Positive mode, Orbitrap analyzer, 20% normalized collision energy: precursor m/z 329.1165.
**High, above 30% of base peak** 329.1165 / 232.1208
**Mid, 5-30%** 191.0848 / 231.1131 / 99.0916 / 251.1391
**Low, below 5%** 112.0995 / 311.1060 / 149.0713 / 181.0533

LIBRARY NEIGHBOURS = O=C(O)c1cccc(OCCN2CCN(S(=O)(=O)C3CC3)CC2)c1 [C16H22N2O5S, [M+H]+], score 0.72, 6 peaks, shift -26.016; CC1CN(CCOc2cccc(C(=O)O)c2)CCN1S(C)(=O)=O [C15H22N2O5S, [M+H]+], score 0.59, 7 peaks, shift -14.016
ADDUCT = [M+H]+
CANDIDATE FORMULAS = C14H20N2O5S (-0.2 ppm), C14H17F5O3 (-1.7 ppm), C17H16F4O2 (+1.8 ppm), C17H25ClS2 (+1.8 ppm), C13H18FN4O3P (-2.5 ppm); 31 CHNOPSFCl formulas within 5 ppm
FORMULA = C14H20N2O5S
RDBE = 6
SMILES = CS(=O)(=O)N1CCN(CCOc2cccc(C(=O)O)c2)CC1
